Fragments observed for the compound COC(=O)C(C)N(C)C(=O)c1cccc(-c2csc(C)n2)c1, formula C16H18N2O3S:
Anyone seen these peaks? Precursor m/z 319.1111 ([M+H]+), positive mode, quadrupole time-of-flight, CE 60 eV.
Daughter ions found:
174.0374	100 [C10H8NS+]
89.0390	56 [C7H5+]
133.0109	41
173.0296	13 [C10H7NS+]
159.0141	12 [C9H5NS+]
130.0654	8 [C9H8N+]
147.0266	4
141.0575	3
